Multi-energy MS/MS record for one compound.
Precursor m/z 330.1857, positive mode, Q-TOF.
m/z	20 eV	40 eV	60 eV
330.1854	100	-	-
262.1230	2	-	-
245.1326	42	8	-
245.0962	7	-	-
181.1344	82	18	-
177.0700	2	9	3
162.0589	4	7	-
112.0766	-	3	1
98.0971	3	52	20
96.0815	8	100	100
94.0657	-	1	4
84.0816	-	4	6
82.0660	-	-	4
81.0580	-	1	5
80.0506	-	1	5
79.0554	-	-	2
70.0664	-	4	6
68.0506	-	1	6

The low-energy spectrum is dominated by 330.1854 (C15H28N3O3S+), the high-energy spectrum by 96.0815 (C6H10N+).
{"adduct": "[M+H]+", "formula": "C15H27N3O3S", "smiles": "O=C(CN1CCCC(S(=O)(=O)NC2CCCC2)C1)NC1CC1"}
